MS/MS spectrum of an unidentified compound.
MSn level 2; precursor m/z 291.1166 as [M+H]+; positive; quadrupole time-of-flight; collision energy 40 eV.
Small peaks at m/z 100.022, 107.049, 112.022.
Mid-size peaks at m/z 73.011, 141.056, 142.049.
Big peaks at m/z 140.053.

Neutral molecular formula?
C15H18N2O2S
Top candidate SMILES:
Cc1cnc(C(C)(C)NC(=O)Cc2cccc(O)c2)s1
Name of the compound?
2-(3-hydroxyphenyl)-N-[2-(5-methyl-1,3-thiazol-2-yl)propan-2-yl]acetamide
